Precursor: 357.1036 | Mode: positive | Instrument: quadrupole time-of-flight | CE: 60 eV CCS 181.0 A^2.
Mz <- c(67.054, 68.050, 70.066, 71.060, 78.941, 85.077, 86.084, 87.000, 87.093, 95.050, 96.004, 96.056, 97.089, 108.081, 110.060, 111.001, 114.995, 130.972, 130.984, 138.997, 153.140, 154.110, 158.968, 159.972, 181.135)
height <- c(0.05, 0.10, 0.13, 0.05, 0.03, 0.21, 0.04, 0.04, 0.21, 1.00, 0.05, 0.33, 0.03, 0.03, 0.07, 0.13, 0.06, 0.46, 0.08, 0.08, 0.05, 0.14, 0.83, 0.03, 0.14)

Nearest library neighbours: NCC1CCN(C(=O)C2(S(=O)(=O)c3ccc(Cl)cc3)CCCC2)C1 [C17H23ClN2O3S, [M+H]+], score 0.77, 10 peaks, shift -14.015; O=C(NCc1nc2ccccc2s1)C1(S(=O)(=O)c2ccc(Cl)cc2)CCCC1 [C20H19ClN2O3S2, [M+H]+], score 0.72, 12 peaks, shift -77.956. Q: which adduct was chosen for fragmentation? [M+H]+. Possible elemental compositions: C16H21ClN2O3S (+0.5 ppm), C9H18ClFN8O2S (+4.8 ppm), C20H12F4N2 (+7.5 ppm); 114 CHNOPSFCl formulas within 10 ppm. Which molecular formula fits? C16H21ClN2O3S. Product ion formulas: 181.135 C10H17N2O+, 158.968 C6H4ClOS+, 154.110 C8H14N2O+, 130.972 C5H4ClS+, 95.050 C6H7O+, 87.093 C4H11N2+, 85.077 C4H9N2+, 70.066 C4H8N+. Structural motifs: amide; sulfone; primary amine; benzene ring; pyrrolidine; aryl chloride. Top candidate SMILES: c1cc(S(=O)(=O)C2(C(=O)N3CCC(N)C3)CCCC2)ccc1Cl.
